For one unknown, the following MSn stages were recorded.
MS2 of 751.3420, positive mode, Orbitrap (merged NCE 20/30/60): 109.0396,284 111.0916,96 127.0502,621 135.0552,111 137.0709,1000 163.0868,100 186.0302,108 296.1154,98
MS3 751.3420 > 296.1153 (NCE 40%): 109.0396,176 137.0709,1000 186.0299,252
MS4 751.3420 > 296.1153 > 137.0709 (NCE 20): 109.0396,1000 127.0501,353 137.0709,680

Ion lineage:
C37H43N12O6+ -(C22H29N7O4)-> C15H14N5O2+ -(C8H5N3O)-> C7H9N2O+
Question: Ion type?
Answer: [M+H]+
Question: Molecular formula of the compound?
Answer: C37H42N12O6
Question: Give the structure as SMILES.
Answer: CCn1nc(C)cc1C(=O)Nc1nc2cc(C(N)=O)ccc2n1CC=CCn1c(NC(=O)c2cc(C)nn2CC)nc2cc(C(N)=O)cc(OCCCO)c21
Question: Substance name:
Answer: STING agonist-3
